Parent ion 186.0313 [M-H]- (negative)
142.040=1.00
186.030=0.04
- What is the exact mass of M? 187.0382
- Formula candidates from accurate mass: C9H5N3O2 (+2.1 ppm), C4H8F3N3S (-2.8 ppm), C3H11Cl2N5 (-3.1 ppm), C6H6FN3O3 (-4.0 ppm)
- Give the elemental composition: C9H5N3O2
- Give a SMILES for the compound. N#Cc1ccn2ncc(C(=O)O)c2c1
- Give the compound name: 5-cyanopyrazolo[1,5-a]pyridine-3-carboxylic acid
- MS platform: Orbitrap ID-X
- Collision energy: NCE 15
